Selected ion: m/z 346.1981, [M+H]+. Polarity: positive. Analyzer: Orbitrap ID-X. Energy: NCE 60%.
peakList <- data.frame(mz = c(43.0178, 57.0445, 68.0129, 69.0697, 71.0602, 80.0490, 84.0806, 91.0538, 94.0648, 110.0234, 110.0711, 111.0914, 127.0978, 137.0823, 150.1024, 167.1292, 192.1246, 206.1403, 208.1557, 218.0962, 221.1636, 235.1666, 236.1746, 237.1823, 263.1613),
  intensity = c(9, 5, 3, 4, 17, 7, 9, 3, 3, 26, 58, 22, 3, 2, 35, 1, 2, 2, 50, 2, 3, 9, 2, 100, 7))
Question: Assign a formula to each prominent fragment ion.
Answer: 237.1823 C11H21N6+; 208.1557 C10H18N5+; 110.0234 C5H4NO2+; 84.0806 C5H10N+; 43.0178 C2H3O+
Question: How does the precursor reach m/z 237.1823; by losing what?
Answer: C5H3NO2
Question: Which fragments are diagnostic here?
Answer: 84.0806 = tetrahydropyridinium (piperidine type)
Question: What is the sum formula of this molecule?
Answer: C16H23N7O2
Question: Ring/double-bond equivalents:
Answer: 9
Question: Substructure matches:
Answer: amide, aniline nitrogen, piperidine
Question: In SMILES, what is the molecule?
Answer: N1(c2nc(CNC(=O)c3cnoc3C)nc(N(C)C)n2)CCCCC1
